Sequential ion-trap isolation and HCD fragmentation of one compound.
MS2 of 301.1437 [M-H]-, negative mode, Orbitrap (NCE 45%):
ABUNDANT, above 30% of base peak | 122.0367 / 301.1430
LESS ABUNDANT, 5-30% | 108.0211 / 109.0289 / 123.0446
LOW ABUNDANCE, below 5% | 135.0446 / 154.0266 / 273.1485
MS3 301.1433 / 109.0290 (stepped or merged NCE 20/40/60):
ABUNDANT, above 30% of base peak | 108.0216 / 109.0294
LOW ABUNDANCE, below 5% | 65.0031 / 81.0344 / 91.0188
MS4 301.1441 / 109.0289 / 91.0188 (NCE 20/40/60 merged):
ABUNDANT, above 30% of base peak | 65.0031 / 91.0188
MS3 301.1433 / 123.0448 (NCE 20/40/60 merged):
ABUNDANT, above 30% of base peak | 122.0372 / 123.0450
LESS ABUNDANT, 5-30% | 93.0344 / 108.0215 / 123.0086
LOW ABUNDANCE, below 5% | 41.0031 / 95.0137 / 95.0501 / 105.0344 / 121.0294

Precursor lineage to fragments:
C18H21O4-, minus C12H16O2 gives C6H5O2-, minus H2O gives C6H3O-
C18H21O4-, minus C11H14O2 gives C7H7O2-
FORMULA: C18H22O4
CLASS: Dibenzylbutane lignans
NP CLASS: Shikimates and Phenylpropanoids / Lignans / Dibenzylbutane lignans
SMILES: CC(Cc1ccc(O)c(O)c1)C(C)Cc1ccc(O)c(O)c1
NAME: Masoprocol
